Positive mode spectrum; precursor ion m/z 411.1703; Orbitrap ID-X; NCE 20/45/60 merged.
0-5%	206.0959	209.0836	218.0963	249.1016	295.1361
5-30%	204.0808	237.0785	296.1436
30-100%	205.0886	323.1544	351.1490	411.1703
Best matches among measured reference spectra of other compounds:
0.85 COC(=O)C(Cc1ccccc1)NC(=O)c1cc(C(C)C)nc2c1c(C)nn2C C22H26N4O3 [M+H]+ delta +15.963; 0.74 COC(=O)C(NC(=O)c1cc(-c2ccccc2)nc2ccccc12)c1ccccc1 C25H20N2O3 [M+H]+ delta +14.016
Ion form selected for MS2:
[M+H]+
Give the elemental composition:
C26H22N2O3
Annotate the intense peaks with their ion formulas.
351.1490 C24H19N2O+, 323.1544 C23H19N2+, 206.0959 C15H12N+, 205.0886 C15H11N+, 204.0808 C15H10N+
Assign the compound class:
Carboxylic acids and derivatives / Amino acids, peptides, and analogues
Can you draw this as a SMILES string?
COC(=O)C(Cc1ccccc1)NC(=O)c1cc(-c2ccccc2)nc2ccccc12
